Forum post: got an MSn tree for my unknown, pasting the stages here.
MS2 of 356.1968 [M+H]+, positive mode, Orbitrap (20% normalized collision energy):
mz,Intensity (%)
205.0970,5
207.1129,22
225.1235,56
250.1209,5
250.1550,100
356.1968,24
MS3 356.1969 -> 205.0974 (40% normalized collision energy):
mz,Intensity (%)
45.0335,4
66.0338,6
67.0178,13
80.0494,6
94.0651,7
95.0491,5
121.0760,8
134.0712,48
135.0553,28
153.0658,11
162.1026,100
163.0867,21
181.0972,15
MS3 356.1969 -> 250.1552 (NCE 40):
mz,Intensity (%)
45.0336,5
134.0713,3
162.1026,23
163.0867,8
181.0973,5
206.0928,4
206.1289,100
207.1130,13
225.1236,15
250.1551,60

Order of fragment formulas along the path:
C20H26N3O3+ -(C9H13NO)-> C11H13N2O2+
C20H26N3O3+ -(C7H6O)-> C13H20N3O2+
Q: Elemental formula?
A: C20H25N3O3
Q: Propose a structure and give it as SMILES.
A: CCn1nc(C(=O)N2CCOc3ccccc3C2)c2c1C(C)OC(C)C2
